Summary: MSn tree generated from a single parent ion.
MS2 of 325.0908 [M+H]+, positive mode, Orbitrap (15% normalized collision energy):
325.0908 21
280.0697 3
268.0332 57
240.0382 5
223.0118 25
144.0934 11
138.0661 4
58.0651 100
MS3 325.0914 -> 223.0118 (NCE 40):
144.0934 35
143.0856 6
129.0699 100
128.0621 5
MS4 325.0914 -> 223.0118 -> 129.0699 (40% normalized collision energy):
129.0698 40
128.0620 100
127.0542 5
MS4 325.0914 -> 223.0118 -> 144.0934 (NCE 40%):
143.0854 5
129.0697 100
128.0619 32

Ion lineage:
C15H22BrN2O+ -(C4H10N2O)-> C11H12Br+ -(CH3Br)-> C10H9+
C15H22BrN2O+ -(C4H10N2O)-> C11H12Br+ -(Br)-> C11H12+
Formula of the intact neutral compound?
C15H21BrN2O
Q: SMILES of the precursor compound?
CC(C)(N)C(=O)NCC1(Cc2cccc(Br)c2)CC1
